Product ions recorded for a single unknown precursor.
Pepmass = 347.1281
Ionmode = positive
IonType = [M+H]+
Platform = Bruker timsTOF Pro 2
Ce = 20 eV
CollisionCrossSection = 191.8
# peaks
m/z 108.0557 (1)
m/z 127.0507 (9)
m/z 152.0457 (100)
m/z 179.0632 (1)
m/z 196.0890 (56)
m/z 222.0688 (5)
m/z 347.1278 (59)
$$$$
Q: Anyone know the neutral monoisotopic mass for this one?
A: 346.1197
Q: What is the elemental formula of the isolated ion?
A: C17H20ClN4O2+
Q: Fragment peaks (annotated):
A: 222.0688 C12H13ClNO+, 196.0890 C11H15ClN+, 152.0457 C6H6N3O2+
Q: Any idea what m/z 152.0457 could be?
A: C6H6N3O2+
Q: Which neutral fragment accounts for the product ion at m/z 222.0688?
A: C5H7N3O
Q: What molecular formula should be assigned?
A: C17H19ClN4O2
Q: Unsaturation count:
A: 10
Q: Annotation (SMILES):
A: C1CN(C(=O)Nc2ccnc(OC)n2)CCC1c1ccc(Cl)cc1
Q: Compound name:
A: 4-(4-chlorophenyl)-N-(2-methoxypyrimidin-4-yl)piperidine-1-carboxamide
